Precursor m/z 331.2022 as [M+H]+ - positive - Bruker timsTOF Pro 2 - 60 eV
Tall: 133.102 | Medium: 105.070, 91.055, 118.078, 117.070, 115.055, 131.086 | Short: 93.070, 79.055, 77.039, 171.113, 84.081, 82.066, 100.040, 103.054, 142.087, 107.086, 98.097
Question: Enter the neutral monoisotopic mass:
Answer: 330.1943
Question: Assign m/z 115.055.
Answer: C9H7+
Question: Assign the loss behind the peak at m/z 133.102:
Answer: C9H14N2O3
Question: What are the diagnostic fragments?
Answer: 91.055 = benzyl/tropylium; 77.039 = phenyl
Question: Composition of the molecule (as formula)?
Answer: C19H26N2O3
Question: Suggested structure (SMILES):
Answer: Cc1cc(C)c(CC(=O)N2CCC(CN3CCOC3=O)C2)c(C)c1
